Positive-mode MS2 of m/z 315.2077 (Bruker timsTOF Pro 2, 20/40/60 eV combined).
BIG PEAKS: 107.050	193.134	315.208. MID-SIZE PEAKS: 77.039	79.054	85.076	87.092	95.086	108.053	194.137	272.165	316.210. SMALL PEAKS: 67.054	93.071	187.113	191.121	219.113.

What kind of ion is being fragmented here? [M+H-H2O]+
What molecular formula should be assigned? C19H28N2O3
Structure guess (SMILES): O=C(CC1(O)CCCCC1)N1CCN(Cc2cccc(O)c2)CC1
